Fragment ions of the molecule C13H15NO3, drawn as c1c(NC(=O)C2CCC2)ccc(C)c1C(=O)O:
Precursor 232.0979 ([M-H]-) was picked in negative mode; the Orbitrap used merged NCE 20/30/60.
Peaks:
41.998 (10, CNO-), 98.061 (30, C5H8NO-), 106.066 (12, C7H8N-), 160.076 (22, C10H10NO-), 188.108 (100, C12H14NO-), 232.098 (23, C13H14NO3-)
